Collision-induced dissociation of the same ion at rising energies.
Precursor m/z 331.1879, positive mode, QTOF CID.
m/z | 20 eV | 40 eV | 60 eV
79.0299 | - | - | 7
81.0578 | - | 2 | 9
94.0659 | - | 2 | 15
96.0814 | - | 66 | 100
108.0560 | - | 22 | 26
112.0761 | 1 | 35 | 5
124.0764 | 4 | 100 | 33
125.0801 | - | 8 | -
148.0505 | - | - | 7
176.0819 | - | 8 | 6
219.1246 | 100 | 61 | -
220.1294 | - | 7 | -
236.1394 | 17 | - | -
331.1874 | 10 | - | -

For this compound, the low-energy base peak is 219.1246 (C11H15N4O+) and the high-energy base peak is 96.0814 (C6H10N+).
Name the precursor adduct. [M+H]+
Peak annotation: 236.1394 C12H18N3O2+, 219.1246 C11H15N4O+, 124.0764 C7H10NO+, 112.0761 C6H10NO+, 108.0560 C5H6N3+, 96.0814 C6H10N+, 94.0659 C6H8N+
Molecular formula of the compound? C16H22N6O2
Give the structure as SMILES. CCCc1noc(CN2CCC(C(=O)Nc3ncccn3)CC2)n1
Can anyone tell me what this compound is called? 1-[(3-propyl-1,2,4-oxadiazol-5-yl)methyl]-N-(pyrimidin-2-yl)piperidine-4-carboxamide
